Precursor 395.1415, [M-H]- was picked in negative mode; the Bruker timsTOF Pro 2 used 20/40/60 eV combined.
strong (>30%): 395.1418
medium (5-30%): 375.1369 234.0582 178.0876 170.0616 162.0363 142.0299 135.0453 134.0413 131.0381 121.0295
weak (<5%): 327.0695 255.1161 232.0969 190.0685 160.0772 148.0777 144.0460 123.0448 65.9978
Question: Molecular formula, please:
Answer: C22H21FN2O4
Question: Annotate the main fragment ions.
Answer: 375.1369 C22H19N2O4-, 178.0876 C10H12NO2-, 170.0616 C11H8NO-, 162.0363 C9H5FNO-, 135.0453 C8H7O2-, 134.0413 C8H5FN-, 131.0381 C8H5NO-, 121.0295 C7H5O2-
Question: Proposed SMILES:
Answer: O=C(CCc1ncc(-c2ccccc2F)o1)N1CCOC(c2cccc(O)c2)C1
